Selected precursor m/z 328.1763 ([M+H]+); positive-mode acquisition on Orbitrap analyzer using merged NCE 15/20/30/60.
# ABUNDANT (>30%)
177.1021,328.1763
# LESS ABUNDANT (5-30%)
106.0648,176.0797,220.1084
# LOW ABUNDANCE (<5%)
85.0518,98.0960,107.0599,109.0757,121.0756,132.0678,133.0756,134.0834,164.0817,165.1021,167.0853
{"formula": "C17H21N5O2", "smiles": "c1cc(N2CCOCC2)ncc1CNC(=O)c1ncnc(C)c1C"}
